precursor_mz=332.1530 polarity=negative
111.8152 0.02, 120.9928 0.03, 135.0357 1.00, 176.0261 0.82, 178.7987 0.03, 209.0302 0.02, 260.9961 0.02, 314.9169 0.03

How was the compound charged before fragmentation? [M-H]-
Candidate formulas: C8H22ClF2N9O (-0.3 ppm), C16H20FN5O2 (+0.5 ppm), C15H27NO5S (-2.2 ppm), C11H23F4N5S (-2.3 ppm), C19H19N5O (+4.0 ppm); 34 CHNOPSFCl formulas within 10 ppm
Neutral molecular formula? C16H20FN5O2
Report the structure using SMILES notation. CC1CCC(C(=O)Nc2ccc(-c3nnnn3C(C)C)c(F)c2)O1
What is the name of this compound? N-{3-fluoro-4-[1-(propan-2-yl)-1H-1,2,3,4-tetrazol-5-yl]phenyl}-5-methyloxolane-2-carboxamide
Instrument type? Bruker timsTOF Pro 2
CE: 60 eV
CCS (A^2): 196.8
